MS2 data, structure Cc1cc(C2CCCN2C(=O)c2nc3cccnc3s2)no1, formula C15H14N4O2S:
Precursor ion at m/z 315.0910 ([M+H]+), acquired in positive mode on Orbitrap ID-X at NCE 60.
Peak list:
abundant [30-100%]: [153.0118	181.0068]
less abundant [5-30%]: [70.0652	135.0012	93.0573	94.0652	43.0180	136.0758]
